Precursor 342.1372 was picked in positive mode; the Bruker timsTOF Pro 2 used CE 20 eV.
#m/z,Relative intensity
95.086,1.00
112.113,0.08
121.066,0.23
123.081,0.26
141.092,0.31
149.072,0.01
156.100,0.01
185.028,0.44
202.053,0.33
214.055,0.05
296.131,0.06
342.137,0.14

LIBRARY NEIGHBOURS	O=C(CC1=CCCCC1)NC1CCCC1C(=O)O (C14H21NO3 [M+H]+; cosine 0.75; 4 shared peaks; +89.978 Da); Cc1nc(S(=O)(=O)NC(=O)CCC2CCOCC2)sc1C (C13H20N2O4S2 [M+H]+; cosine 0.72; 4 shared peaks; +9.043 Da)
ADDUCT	[M+H]+
CANDIDATE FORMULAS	C16H23NO5S (+0.7 ppm), C10H21F5N3O2P (+2.3 ppm), C20H23NS2 (+8.0 ppm); 53 CHNOPSFCl formulas within 10 ppm
FORMULA	C16H23NO5S
SMILES	CCOc1cccc(S(=O)(=O)NCC2CCC(C(=O)O)CC2)c1
